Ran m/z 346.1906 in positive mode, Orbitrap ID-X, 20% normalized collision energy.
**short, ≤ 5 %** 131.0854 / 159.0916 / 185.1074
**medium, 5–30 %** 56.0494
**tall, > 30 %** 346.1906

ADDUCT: [M+H]+
NEUTRAL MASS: 345.1841
FRAGMENTS: 56.0494 C3H6N+
FORMULA: C22H23N3O
SMILES: Cc1cccc(CC(=O)N2CC(n3c(C4CC4)nc4ccccc43)C2)c1
